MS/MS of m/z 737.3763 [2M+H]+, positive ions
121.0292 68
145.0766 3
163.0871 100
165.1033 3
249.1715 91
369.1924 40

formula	C20H24N4O3
fragments	369.1924 C20H25N4O3+, 249.1715 C13H21N4O+, 163.0871 C9H11N2O+, 121.0292 C7H5O2+
smiles	Cc1ncc(C(=O)N2CCN(C(=O)c3ccc(O)cc3)CC2)c(C(C)C)n1
instrument	Bruker timsTOF Pro 2
collision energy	60 eV
ccs	279.2
